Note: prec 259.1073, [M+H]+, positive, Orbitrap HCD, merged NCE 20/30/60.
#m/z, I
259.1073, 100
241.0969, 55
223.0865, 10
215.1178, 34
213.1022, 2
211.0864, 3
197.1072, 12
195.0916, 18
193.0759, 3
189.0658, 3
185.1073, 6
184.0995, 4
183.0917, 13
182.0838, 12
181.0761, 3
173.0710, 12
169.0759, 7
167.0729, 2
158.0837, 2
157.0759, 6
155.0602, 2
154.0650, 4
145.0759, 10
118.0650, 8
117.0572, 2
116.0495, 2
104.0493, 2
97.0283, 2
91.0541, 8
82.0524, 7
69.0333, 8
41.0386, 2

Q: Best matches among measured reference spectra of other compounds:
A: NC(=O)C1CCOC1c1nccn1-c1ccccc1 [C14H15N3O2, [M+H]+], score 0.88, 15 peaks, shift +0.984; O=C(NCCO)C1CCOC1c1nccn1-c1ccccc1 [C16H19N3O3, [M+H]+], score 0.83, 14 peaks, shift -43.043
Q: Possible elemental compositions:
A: C12H16F2N2S (-0.8 ppm), C14H14N2O3 (-1.6 ppm), C9H15ClN6O (+1.7 ppm), C6H16ClFN6O2 (-2.7 ppm); 11 CHNOPSFCl formulas within 5 ppm
Q: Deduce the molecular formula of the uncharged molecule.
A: C14H14N2O3
Q: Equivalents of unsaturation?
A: 9
Q: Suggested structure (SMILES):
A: O=C(O)C1CCOC1c1nccn1-c1ccccc1
